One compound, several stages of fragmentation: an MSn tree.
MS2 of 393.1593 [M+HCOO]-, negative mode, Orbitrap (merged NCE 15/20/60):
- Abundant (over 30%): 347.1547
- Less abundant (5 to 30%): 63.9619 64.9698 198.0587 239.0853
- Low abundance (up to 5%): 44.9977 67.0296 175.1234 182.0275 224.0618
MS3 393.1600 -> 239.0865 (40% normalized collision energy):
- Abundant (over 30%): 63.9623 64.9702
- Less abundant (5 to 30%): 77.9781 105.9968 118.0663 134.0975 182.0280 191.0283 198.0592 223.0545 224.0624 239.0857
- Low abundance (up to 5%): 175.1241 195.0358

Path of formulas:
C18H25N4O4S- -(C7H10N2O2)-> C11H15N2O2S-
1. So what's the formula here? C17H24N4O2S
2. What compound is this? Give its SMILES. Cc1ccc(S(=O)(=O)NC2CC(Cn3cccn3)C2)cc1N(C)C
